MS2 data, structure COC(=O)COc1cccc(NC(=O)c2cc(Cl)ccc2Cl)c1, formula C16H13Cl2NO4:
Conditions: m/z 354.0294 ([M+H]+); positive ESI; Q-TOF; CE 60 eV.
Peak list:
(174.9641, 9)
(172.9560, 58) C7H3Cl2O+
(144.9609, 100) C6H3Cl2+
(108.9840, 24) C6H2Cl+
(74.0153, 4) C6H2+
Collision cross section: 176.8
